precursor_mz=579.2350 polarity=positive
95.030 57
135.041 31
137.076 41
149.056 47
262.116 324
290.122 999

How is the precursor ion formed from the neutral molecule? [2M+H]+. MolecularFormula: C11H14F3N5O. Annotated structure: O=C(Nc1nnn[nH]1)C1C2CCC(CC2)C1C(F)(F)F. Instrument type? Bruker timsTOF Pro 2. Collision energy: stepped 20/40/60 eV. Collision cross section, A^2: 225.6.
